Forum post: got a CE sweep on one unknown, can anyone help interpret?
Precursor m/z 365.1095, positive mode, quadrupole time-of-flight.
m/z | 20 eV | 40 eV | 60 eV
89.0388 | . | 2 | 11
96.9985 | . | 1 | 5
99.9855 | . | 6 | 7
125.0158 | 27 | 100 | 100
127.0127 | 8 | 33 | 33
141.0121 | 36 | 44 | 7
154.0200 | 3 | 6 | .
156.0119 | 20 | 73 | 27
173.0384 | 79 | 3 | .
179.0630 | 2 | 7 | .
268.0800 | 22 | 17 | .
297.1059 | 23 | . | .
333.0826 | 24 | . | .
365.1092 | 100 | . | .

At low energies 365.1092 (C18H22ClN2O2S+) dominates the spectrum; 125.0158 (C7H6Cl+) does so at high energies.
{"adduct": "[M+H]+", "formula": "C18H21ClN2O2S", "smiles": "COCc1nc(C(=O)NCC2(c3ccc(Cl)cc3)CCCC2)cs1", "name": "N-{[1-(4-chlorophenyl)cyclopentyl]methyl}-2-(methoxymethyl)-1,3-thiazole-4-carboxamide"}
